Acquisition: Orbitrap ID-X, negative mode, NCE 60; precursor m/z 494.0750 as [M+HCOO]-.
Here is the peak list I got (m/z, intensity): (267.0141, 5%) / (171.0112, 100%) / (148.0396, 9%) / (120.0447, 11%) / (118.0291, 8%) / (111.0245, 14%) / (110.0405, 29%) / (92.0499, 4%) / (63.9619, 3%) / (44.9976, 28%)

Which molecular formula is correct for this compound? C21H20FNO5S2. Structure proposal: COc1ccc(S(=O)(=O)C(CNC(=O)COc2ccccc2F)c2cccs2)cc1.
